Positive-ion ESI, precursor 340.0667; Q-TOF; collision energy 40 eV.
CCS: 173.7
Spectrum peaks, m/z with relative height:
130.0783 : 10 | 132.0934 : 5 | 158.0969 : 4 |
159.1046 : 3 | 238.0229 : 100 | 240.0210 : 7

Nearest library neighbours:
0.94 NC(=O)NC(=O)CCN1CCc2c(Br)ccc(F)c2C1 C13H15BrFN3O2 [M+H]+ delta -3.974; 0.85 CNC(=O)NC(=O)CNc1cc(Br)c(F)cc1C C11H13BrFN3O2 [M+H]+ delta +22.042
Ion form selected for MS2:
[M+H]+
Give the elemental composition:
C14H18BrN3O2
Precursor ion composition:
C14H19BrN3O2+
Major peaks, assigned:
238.0229 C11H13BrN+, 158.0969 C11H12N+, 132.0934 C10H12+, 130.0783 C10H10+
What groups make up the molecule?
amide, imide, tertiary amine, urea, benzene ring, aryl bromide
In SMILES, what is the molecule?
Cc1cc(Br)c2c(c1)CN(CCC(=O)NC(N)=O)CC2
